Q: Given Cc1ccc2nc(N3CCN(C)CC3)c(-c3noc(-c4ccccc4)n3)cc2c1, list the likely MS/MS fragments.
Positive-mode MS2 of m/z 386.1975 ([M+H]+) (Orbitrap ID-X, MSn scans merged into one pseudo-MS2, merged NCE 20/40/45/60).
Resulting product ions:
  moz=386.1972; i=100
  moz=51.0229; i=85
  moz=77.0384; i=79
  moz=105.0332; i=78
  moz=95.0490; i=68
  moz=285.1134; i=64
  moz=208.0869; i=51
  moz=226.0974; i=46
  moz=84.0803; i=36
  moz=329.1393; i=34
  moz=303.1239; i=29
  moz=105.0446; i=22
  moz=154.0649; i=21
  moz=167.0477; i=20
  moz=140.0494; i=14
  moz=167.0603; i=14
